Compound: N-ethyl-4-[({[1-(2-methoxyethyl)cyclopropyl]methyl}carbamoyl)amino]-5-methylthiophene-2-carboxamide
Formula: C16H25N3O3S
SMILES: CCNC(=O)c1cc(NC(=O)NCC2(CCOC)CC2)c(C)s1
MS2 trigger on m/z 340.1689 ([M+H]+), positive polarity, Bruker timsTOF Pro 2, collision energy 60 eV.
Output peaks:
{"peakList": {"79.055": [695, "C6H7+"], "80.050": [595, "C5H6N+"], "81.058": [1000, "C5H7N+"], "81.070": [552, "C6H9+"], "98.097": [738, "C6H12N+"], "112.022": [458, "C5H6NS+"], "114.038": [608, "C5H8NS+"], "165.997": [754, "C7H4NO2S+"]}}
